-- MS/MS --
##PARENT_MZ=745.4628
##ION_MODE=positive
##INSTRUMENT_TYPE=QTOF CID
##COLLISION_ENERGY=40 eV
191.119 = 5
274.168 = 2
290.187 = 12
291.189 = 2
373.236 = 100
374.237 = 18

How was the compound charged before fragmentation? [2M+H]+
Assigned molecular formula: C19H28N6O2
Compound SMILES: n1c(C(=O)N2CC(OC)CC2c2nncn2C)cc(C)n1C1CCCCC1
